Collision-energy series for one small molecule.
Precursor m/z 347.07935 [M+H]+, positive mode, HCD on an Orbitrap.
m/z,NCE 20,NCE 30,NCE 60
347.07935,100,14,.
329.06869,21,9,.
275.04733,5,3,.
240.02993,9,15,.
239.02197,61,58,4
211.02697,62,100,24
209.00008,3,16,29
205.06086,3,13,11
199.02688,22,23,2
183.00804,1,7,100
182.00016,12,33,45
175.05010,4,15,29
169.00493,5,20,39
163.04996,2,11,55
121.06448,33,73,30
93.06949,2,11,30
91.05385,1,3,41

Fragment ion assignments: 329.06869 C17H14ClN2O3+, 239.02197 C10H8ClN2O3+, 211.02697 C9H8ClN2O2+, 205.06086 C10H9N2O3+, 199.02688 C8H8ClN2O2+, 182.00016 C8H5ClNO2+, 175.05010 C9H7N2O2+, 163.04996 C8H7N2O2+. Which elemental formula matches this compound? C17H15ClN2O4. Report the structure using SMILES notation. Cc1ccc(OCC(=O)NN=Cc2cc3c(cc2Cl)OCO3)cc1.
